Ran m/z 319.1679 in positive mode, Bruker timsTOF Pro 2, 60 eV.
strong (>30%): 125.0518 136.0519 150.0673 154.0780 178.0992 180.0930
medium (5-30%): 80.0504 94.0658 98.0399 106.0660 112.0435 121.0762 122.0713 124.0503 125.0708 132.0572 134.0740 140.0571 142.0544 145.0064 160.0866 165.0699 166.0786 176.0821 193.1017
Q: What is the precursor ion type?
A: [M+H]+
Q: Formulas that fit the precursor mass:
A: C15H19FN6O (+0.6 ppm), C17H23ClN4 (-1.6 ppm), C15H27O5P (+3.2 ppm); 32 CHNOPSFCl formulas within 10 ppm
Q: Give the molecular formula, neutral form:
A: C15H19FN6O
Q: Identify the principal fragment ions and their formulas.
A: 180.0930 C9H11FN3+, 176.0821 C9H10N3O+, 154.0780 C7H9FN3+, 150.0673 C7H8N3O+, 136.0519 C6H6N3O+, 125.0518 C6H6FN2+, 124.0503 C5H6N3O+, 122.0713 C6H8N3+
Q: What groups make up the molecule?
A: piperidine, pyrimidine, aryl fluoride
Q: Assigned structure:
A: CCc1ncnc(NC2CCCN(c3ncc[nH]c3=O)C2)c1F
Q: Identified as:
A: 3-{3-[(6-ethyl-5-fluoropyrimidin-4-yl)amino]piperidin-1-yl}-1,2-dihydropyrazin-2-one
